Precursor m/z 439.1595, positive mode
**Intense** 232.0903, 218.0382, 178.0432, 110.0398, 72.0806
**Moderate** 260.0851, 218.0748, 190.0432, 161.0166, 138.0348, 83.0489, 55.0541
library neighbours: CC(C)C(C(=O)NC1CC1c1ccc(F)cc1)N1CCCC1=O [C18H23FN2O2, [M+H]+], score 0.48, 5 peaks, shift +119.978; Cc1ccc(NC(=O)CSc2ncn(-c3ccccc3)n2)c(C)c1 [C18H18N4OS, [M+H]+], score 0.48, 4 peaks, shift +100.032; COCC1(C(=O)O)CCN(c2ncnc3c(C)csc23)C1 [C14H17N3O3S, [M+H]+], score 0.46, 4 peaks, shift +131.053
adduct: [M+H]+
candidate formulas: C23H23FN4O2S (-0.8 ppm), C14H25F2N8O2PS (-1.1 ppm), C17H25ClF6N2O2 (+3.1 ppm), C25H26O5S (+4.9 ppm); 120 CHNOPSFCl formulas within 5 ppm
formula: C23H23FN4O2S
diagnostic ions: 72.0806 = valine immonium
smiles: CCC(SC1=Nc2ccccc2C2=NC(C(C)C)C(=O)N12)C(=O)Nc1ccc(F)cc1
instrument: Orbitrap ID-X
collision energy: NCE 60
